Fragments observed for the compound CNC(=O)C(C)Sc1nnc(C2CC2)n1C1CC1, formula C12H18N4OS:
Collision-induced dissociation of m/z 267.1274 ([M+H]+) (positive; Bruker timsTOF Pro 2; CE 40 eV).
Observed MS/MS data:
**>30%** 68.049 69.033 109.076 137.072 142.044 182.075 208.091 236.085
Collision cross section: 159.5
